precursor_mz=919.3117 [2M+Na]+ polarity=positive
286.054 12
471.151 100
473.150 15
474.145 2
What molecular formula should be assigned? C21H28N4O3S2. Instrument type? Bruker timsTOF Pro 2. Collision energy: 60 eV. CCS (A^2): 289.3.
